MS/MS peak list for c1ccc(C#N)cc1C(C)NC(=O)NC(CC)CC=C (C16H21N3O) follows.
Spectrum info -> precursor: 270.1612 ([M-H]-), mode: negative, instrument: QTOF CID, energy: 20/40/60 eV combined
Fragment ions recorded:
INTENSE, > 30 %: [102.0351 [C7H4N-], 188.0833 [C10H10N3O-]]
MODERATE, 5–30 %: [171.0572 [C10H7N2O-], 145.0769 [C9H9N2-], 98.0980 [C6H12N-], 156.0336 [C9H4N2O-]]
CCS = 170.8
